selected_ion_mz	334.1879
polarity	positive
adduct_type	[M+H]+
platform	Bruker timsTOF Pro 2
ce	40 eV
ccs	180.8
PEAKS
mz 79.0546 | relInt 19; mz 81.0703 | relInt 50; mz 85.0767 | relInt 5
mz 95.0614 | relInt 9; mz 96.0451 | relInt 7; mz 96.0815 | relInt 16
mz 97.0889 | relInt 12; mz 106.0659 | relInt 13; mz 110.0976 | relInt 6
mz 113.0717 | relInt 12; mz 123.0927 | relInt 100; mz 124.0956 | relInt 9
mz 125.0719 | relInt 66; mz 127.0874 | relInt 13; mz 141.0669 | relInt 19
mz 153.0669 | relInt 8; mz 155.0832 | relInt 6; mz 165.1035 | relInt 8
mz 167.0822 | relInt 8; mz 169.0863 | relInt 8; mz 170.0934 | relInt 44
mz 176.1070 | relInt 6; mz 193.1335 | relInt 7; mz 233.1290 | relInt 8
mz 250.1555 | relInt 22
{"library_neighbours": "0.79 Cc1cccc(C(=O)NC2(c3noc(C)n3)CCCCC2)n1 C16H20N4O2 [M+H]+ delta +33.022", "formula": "C16H23N5O3", "groups": "secondary amine, pyrimidine", "smiles": "C1CCCCC1(NCc1cc(=O)n(C)c(=O)n1C)c1noc(C)n1"}
